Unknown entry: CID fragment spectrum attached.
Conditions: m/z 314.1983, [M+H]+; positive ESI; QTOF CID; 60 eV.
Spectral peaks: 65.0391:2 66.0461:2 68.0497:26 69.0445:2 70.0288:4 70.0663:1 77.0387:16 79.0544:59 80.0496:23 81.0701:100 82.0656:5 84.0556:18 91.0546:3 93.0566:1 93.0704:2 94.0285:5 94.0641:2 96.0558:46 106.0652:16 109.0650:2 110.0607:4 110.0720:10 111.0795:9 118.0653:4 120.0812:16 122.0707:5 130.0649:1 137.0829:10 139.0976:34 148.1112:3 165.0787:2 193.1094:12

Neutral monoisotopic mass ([M+H]+): 314.1983 - 1.0073 = 313.1910 Da
Got 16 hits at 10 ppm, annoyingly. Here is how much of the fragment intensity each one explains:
C14H24FN5O2 -1.2 ppm, 100%
C17H23N5O +2.4 ppm, 100%
C14H27N5OS -8.3 ppm, 100%
Result: C17H23N5O (+2.4 ppm, RDBE 9). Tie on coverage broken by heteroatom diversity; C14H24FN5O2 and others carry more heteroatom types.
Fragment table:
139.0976 C6H11N4+, loss of C11H13NO
120.0812 C8H10N+, loss of C9H14N4O
96.0558 C4H6N3+, loss of C13H18N2O
84.0556 C3H6N3+, loss of C14H18N2O
81.0701 C6H9+, loss of C11H15N5O
80.0496 C5H6N+, loss of C12H18N4O
79.0544 C6H7+, loss of C11H17N5O
77.0387 C6H5+, loss of C11H19N5O
68.0497 C4H6N+, loss of C13H18N4O
Fragment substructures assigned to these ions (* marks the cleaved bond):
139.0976 *N1CCn2c(C)nnc2C1
84.0556 *c1nnc(C)n1*
81.0701 *C1CCC(*)CC1
80.0496 *C(*)n1cccc1
The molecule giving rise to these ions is C1c2nnc(C)n2CCN1C(=O)C1CCC(n2cccc2)CC1 (C17H23N5O).
